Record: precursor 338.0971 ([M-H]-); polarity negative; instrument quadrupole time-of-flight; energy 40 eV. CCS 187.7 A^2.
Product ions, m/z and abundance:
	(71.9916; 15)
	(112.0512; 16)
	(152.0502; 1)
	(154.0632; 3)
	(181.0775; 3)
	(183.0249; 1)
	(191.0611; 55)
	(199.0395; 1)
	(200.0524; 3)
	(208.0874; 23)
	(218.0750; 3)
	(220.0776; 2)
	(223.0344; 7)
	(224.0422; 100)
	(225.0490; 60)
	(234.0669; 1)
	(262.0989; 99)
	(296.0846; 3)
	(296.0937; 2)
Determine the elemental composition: C18H17N3O2S. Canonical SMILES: CC(=O)NC(C)C(=O)Nc1nc(-c2cccc3ccccc23)cs1.
